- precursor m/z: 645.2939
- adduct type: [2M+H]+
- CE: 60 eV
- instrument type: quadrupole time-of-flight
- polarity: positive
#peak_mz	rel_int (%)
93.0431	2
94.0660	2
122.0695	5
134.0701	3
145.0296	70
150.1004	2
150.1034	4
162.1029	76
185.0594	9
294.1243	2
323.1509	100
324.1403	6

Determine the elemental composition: C18H18N4O2
Substructures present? amide, benzene ring, furan
Structural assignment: O=C(NCc1nnc(C2CC2)n1C1CC1)c1coc2ccccc12
